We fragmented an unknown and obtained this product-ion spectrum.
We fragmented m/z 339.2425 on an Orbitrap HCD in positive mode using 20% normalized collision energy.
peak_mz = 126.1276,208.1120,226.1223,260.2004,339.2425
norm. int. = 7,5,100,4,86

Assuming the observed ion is [M+H]+, M is 339.2425 - 1.0073 = 338.2352 Da.
Candidates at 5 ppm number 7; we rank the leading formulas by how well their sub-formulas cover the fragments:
C22H30N2O -1.7 ppm, 100%
C12H28F2N8O -0.6 ppm, 96%
C14H32ClFN6 -2.6 ppm, 93%
C17H30F4N2 +2.1 ppm, 6%
C22H30N2O (-1.7 ppm, RDBE 9) gives the best fit to the product ions.
Main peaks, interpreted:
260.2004 C17H26NO+, loss of C5H5N
226.1223 C15H16NO+, loss of C7H15N
208.1120 C15H14N+, loss of C7H17NO
126.1276 C8H16N+, loss of C14H15NO
Explained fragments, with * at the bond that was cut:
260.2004 *C(O)(CCCN1C(C)CCCC1C)c1ccccc1
226.1223 *CCCC(O)(c1ccccc1)c1ccccn1
208.1120 *CCCC(*)(c1ccccc1)c1ccccn1
126.1276 *CN1C(C)CCCC1C
Compound: Pirmenol. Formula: C22H30N2O. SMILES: OC(CCCN1C(C)CCCC1C)(c1ccccc1)c1ccccn1.
What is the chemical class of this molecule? Benzene and substituted derivatives / Phenylbutylamines
